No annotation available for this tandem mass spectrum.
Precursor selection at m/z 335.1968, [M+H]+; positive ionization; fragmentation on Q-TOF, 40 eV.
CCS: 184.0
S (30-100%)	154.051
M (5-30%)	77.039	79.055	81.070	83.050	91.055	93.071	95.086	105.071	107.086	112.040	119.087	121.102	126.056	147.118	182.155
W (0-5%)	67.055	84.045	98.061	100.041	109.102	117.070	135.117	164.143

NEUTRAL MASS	334.1893
PRECURSOR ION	C18H27N2O4+
FRAGMENTS	154.051 C7H8NO3+; 126.056 C6H8NO2+; 105.071 C8H9+; 93.071 C7H9+; 91.055 C7H7+
FORMULA	C18H26N2O4
GROUPS	amide; imide
SMILES	O=C1CCC(=O)N1CCC(=O)N1CC2(CCC2)C1C1CCOCC1
NAME	1-{3-[1-(oxan-4-yl)-2-azaspiro[3.3]heptan-2-yl]-3-oxopropyl}pyrrolidine-2,5-dione
